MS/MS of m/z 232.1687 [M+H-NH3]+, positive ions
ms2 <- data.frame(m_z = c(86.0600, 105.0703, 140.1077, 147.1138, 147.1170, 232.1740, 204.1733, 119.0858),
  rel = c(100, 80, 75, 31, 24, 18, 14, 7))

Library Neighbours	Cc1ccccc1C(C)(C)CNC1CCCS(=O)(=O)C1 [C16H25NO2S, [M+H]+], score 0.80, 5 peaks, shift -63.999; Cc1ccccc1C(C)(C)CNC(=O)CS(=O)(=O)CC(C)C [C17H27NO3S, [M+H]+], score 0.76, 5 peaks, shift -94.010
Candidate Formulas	C8H21FN8 (+2.6 ppm), C15H24N2O (-3.6 ppm), C12H25FN2O2 (-8.2 ppm)
Formula	C15H24N2O
Fragments	147.1170 C11H15+, 140.1077 C8H14NO+, 119.0858 C9H11+, 86.0600 C4H8NO+
Smiles	c1ccc(C(C)(C)CNC(=O)C(C)(C)N)c(C)c1
Instrument	Bruker timsTOF Pro 2
Collision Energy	20 eV
Ccs	152.0
